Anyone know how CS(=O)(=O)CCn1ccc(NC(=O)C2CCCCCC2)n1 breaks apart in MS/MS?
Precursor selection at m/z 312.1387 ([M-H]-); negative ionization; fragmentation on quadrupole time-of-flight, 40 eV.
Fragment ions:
<peaks>
82.042 1.00 C3H4N3-,
206.131 0.96 C11H16N3O-,
206.137 0.18
</peaks>
